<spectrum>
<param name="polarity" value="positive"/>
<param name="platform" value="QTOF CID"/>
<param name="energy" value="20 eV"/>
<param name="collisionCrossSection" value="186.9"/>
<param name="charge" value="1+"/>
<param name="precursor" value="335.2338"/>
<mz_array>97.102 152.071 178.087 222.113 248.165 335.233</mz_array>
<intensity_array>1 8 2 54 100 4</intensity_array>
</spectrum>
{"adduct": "[M+H]+", "formula": "C19H30N2O3", "smiles": "O1CCN(C(=O)C2CC=CCC2C(=O)NC(C)CCC2CC2)CC1"}
